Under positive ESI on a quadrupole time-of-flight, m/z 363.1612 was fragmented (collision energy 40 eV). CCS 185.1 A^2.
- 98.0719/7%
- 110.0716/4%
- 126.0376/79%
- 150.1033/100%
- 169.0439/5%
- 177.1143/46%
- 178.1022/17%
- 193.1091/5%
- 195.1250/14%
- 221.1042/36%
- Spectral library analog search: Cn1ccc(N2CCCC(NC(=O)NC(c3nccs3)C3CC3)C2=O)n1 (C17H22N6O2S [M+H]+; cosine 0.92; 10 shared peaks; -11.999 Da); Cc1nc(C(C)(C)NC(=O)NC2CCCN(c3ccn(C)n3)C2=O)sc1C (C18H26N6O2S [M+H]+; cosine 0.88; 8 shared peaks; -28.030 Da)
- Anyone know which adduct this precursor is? [M+H]+
- State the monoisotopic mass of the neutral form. 362.1525
- MolecularFormula: C16H22N6O2S
- Write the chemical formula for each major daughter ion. 221.1042 C10H13N4O2+, 195.1250 C9H15N4O+, 177.1143 C9H13N4+, 150.1033 C8H12N3+, 126.0376 C6H8NS+
- Best-matching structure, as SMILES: Cc1csc(C(C)NC(=O)NC2CCCN(c3ccn(C)n3)C2=O)n1
